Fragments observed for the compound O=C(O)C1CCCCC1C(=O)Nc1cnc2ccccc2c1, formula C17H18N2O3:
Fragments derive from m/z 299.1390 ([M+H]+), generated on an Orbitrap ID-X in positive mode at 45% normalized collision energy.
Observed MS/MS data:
# Mass	I(rel)
81.070	108
145.076	400
146.060	27
171.055	708
225.139	62
253.134	73
281.129	1000
299.139	83
